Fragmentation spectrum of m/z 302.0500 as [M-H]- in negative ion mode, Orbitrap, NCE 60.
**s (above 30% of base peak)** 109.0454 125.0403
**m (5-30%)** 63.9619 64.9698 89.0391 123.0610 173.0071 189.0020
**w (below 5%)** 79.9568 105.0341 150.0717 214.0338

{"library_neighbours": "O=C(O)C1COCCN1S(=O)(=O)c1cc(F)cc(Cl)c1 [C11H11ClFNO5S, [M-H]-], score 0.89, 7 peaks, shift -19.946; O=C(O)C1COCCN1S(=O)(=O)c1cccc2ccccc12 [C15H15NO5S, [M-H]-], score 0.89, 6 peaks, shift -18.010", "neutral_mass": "303.0577", "candidate_formulas": "C9H19Cl2N3O2S (-0.7 ppm), C12H14FNO5S (-1.3 ppm), C9H12F3NO7 (+2.3 ppm), C18H10ClN3 (+3.1 ppm); 23 CHNOPSFCl formulas within 5 ppm", "formula": "C12H14FNO5S", "fragments": "109.0454 C7H6F-, 89.0391 C7H5-, 64.9698 HO2S-, 63.9619 O2S-", "smiles": "Cc1cc(F)cc(S(=O)(=O)N2CCOCC2C(=O)O)c1"}
